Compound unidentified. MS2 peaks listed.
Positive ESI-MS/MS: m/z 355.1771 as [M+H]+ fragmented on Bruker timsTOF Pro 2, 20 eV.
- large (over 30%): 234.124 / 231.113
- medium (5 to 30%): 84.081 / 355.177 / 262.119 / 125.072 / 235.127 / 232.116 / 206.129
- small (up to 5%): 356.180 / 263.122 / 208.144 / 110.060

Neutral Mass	354.1692
Precursor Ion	C19H23N4O3+
Fragments	262.119 C13H16N3O3+, 234.124 C12H16N3O2+, 231.113 C13H15N2O2+, 125.072 C6H9N2O+, 84.081 C5H10N+
Diagnostic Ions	84.081 = tetrahydropyridinium (piperidine type)
Formula	C19H22N4O3
Rdbe	11
Groups	amide, benzene ring, piperidine
Smiles	O=C(Nc1ccccc1)C(=O)N1CCCCC1c1nnc(C2CCC2)o1
